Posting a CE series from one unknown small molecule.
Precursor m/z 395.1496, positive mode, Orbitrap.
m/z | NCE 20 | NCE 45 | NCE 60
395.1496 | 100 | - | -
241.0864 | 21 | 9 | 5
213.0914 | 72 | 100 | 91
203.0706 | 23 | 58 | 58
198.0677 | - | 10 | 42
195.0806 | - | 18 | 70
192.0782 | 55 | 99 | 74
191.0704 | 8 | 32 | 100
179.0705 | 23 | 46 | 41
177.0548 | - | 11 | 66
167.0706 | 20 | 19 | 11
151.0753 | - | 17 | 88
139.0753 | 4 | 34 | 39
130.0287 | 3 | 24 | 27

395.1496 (C23H23O6+) is most intense at low collision energy but is overtaken by 191.0704 (C11H11O3+) at high collision energy.
Adduct	[M+H]+
Formula	C23H22O6
Class	Isoflavonoids / Rotenoids
Smiles	COc1cc2c(cc1OC)C1C(=O)c3ccc4c(c3OC1CO2)C=CC(C)(C)O4
Name	Deguelin
Main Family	Fabaceae
